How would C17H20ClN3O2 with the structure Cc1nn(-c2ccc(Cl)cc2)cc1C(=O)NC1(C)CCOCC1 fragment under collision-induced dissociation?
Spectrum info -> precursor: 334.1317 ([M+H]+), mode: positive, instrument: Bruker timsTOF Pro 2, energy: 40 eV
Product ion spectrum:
abundant, over 30%: [219.0327]
less abundant, 5 to 30%: [193.0535, 236.0593]
low abundance, up to 5%: [150.0112]
